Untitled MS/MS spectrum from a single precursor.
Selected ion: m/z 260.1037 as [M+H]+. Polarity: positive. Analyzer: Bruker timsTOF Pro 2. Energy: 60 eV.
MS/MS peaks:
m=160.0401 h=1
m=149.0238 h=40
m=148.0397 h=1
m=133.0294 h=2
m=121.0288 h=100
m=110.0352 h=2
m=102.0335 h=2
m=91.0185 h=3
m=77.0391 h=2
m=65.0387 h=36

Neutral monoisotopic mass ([M+H]+): 260.1037 - 1.0073 = 259.0964 Da
Against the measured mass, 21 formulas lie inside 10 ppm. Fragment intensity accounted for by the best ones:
C10H14FN3O4 -1.6 ppm, 77%
C13H13N3O3 +2.8 ppm, 100%
C8H14ClN7O +6.1 ppm, 99%
C7H14N7O2P +6.8 ppm, 100%
Equal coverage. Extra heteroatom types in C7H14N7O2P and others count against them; C13H13N3O3 stands (+2.8 ppm, RDBE 9).
Fragment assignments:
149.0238 C8H5O3+, loss of C5H9N3
121.0288 C7H5O2+, loss of C6H9N3O
65.0387 C5H5+, loss of C8H9N3O3
Observed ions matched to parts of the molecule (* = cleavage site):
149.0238 *C(=O)c1ccc2c(c1)OCO2
121.0288 *c1ccc2c(c1)OCO2
The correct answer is N-(1-ethyl-1H-pyrazol-4-yl)-1,3-dioxaindane-5-carboxamide, C13H13N3O3, SMILES c12cc(C(=O)Nc3cnn(CC)c3)ccc1OCO2.
